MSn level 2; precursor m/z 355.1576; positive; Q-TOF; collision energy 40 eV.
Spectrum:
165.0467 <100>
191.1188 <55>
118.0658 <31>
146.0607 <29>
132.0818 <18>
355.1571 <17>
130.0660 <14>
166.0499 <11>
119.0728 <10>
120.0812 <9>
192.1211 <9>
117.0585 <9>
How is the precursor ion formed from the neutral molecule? [M+H]+. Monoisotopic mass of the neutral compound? 354.1492. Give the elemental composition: C19H19FN4O2. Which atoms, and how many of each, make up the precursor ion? C19H20FN4O2+. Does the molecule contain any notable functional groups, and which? lactam; benzene ring; pyridine; aryl fluoride. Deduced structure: c1ncccc1C1C(CNc2nc3cc(F)ccc3o2)CC(=O)N1CC.
